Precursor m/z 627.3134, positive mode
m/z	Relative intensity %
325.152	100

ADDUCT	[2M+Na]+
NEUTRAL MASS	302.1630
FORMULA	C17H22N2O3
FRAGMENTS	325.152 C17H22N2NaO3+
RDBE	8
INSTRUMENT	Bruker timsTOF Pro 2
COLLISION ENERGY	20 eV
CCS	242.7
